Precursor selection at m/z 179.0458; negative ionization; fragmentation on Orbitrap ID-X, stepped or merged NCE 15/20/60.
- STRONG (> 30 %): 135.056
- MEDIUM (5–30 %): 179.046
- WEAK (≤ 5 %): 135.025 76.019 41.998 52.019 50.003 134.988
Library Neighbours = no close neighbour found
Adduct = [M-H]-
Neutral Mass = 180.0535
Formula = C8H8N2O3
Smiles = CNC(=O)c1ccc(C(=O)O)cn1
Name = 6-(methylcarbamoyl)pyridine-3-carboxylic acid
